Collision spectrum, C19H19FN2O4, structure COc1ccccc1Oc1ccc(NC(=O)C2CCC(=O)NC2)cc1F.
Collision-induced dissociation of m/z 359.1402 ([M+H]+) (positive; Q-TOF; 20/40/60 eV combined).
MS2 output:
**Big peaks (>30%)** 98.0604 [C5H8NO+]	126.0555 [C6H8NO2+]	330.1142 [C18H17FNO4+]	359.1406 [C19H20FN2O4+]
**Mid-size peaks (5-30%)** 70.0657 [C4H8N+]	77.0393	95.0497 [C6H7O+]	123.0443 [C7H7O2+]	234.0925 [C13H13FNO2+]	246.0933 [C14H13FNO2+]	342.1133 [C19H17FNO4+]
Collision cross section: 194.8
